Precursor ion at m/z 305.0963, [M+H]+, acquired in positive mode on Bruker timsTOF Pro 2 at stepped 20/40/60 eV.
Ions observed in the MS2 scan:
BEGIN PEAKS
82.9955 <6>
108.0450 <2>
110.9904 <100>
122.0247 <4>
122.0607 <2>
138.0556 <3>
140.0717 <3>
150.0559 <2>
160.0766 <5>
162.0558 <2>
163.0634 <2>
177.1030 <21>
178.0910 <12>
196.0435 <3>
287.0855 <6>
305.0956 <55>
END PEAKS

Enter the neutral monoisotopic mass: 304.0882
Assign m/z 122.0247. C6H4NO2+
Neutral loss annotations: H2O (water) to 287.0855
Elemental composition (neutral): C15H16N2O3S
Identify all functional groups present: amide; methoxy; pyridine; thiophene
Tentative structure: COc1ccc(C2OCCC2NC(=O)c2ccsc2)cn1
